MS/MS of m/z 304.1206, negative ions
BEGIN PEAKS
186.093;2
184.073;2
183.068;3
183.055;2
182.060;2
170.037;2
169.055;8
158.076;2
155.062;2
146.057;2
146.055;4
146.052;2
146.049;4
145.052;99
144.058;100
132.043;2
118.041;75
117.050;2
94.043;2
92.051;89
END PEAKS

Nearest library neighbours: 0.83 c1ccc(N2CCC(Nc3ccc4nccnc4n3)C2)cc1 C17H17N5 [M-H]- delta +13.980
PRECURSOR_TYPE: [M-H]-
Deduce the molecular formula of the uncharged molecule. C17H15N5O
What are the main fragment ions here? 145.052 C7H5N4-; 144.058 C8H6N3-; 92.051 C6H6N-
Substructures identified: lactam, benzene ring, pyridine
What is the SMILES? O=C1CC(Nc2ccc3nccnc3n2)CN1c1ccccc1
MS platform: Bruker timsTOF Pro 2
Energy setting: 60 eV
CCS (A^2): 175.4
